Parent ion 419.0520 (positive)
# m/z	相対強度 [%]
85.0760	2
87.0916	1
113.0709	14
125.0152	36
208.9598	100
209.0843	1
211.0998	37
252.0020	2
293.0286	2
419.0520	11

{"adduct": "[M+H]+", "formula": "C20H20BrClN2O", "fragments": "211.0998 C11H16ClN2+; 208.9598 C9H6BrO+; 125.0152 C7H6Cl+; 113.0709 C5H9N2O+", "groups": "amide, tertiary amine, benzene ring, piperazine, aryl chloride, aryl bromide", "smiles": "O=C(C=Cc1ccc(Br)cc1)N1CCN(Cc2ccc(Cl)cc2)CC1", "instrument": "Orbitrap ID-X", "collision_energy": "NCE 20"}
